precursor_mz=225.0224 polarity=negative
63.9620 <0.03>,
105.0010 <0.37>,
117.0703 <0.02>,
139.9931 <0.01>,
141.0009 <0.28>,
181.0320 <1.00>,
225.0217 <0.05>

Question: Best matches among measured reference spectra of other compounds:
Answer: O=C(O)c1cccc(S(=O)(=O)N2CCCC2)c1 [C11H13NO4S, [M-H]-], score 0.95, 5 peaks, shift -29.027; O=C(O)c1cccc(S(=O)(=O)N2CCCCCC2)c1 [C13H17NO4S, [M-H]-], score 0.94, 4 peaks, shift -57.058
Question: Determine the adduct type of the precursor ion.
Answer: [M-H]-
Question: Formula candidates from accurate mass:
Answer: C10H10O4S (-1.3 ppm), C11H3FN4O (+2.6 ppm), C9H8FN2O2P (-4.7 ppm); 9 CHNOPSFCl formulas within 5 ppm
Question: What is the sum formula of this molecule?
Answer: C10H10O4S
Question: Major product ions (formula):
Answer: 181.0320 C9H9O2S-; 141.0009 C6H5O2S-; 105.0010 C3H5O2S-
Question: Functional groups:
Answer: carboxylic acid; sulfone; benzene ring
Question: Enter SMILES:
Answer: O=C(O)c1ccc(S(=O)(=O)C2CC2)cc1
Question: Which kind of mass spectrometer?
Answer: Orbitrap ID-X
Question: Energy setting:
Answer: 30% (normalized)
